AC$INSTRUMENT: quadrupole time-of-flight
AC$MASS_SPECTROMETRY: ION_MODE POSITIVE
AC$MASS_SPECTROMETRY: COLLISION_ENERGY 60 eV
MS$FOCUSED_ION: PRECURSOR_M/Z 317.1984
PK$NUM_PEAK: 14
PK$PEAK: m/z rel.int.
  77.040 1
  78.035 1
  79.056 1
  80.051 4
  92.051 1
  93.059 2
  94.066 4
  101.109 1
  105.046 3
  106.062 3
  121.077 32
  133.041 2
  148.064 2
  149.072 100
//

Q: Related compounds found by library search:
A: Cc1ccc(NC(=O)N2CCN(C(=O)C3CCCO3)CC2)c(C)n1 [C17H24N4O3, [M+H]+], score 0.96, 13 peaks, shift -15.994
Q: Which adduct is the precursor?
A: [M+H]+
Q: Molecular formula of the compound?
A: C17H24N4O2
Q: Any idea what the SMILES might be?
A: Cc1ccc(NC(=O)N2CCCN(C(=O)C3CC3)CC2)c(C)n1
